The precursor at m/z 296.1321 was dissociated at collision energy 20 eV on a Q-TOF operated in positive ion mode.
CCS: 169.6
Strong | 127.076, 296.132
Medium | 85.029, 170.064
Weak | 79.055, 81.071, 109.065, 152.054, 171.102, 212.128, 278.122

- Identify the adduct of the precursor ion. [M+H]+
- Which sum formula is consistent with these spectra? C15H21NO3S
- Top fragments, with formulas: 170.064 C8H12NOS+; 127.076 C7H11O2+; 85.029 C4H5O2+
- Give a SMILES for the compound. O=C(CCC1CCCO1)N1CCOC(c2cccs2)C1
